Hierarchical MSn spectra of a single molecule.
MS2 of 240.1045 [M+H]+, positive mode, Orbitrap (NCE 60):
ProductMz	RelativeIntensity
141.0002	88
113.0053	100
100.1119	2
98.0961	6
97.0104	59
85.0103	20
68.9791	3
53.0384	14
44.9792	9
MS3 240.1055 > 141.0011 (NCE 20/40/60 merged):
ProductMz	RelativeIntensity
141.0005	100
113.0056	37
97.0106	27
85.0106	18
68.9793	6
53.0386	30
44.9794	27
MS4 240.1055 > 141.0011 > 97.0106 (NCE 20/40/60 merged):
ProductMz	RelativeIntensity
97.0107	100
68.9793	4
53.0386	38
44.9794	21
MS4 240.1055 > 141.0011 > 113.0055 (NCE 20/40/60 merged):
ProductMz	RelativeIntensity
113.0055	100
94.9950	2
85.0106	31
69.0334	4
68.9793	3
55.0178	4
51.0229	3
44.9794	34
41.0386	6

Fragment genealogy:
C12H18NO2S+ -(C6H13N)-> C6H5O2S+ -(CO2)-> C5H5S+
C12H18NO2S+ -(C6H13N)-> C6H5O2S+ -(CO)-> C5H5OS+
Formula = C12H17NO2S
Smiles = CC1CCCCN1Cc1ccc(C(=O)O)s1
